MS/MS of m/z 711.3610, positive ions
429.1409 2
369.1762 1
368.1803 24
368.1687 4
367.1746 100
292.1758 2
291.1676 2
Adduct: [2M+Na]+. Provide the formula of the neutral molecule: C18H24N4O3. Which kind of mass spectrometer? Bruker timsTOF Pro 2. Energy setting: stepped 20/40/60 eV. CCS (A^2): 246.3.
